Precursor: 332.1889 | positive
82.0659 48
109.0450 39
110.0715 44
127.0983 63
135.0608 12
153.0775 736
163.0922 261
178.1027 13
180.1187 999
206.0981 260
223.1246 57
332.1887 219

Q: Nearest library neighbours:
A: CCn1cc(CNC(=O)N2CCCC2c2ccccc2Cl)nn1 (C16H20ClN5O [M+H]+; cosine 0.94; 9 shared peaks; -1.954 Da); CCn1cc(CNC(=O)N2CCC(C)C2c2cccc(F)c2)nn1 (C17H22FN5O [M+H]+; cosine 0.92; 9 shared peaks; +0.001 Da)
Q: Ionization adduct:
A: [M+H]+
Q: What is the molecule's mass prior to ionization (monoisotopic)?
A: 331.1808
Q: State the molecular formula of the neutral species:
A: C17H22FN5O
Q: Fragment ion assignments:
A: 180.1187 C11H15FN+, 163.0922 C11H12F+, 153.0775 C6H9N4O+
Q: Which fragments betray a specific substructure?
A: 109.0450 = fluorobenzyl
Q: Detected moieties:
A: urea, benzene ring, pyrrolidine, aryl fluoride
Q: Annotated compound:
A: N-[(1-ethyl-1H-1,2,3-triazol-4-yl)methyl]-2-(3-fluorophenyl)-4-methylpyrrolidine-1-carboxamide
Q: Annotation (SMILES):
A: CCn1cc(CNC(=O)N2CC(C)CC2c2cccc(F)c2)nn1
Q: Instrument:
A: Bruker timsTOF Pro 2
Q: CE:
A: 20 eV
Q: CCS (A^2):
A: 179.3
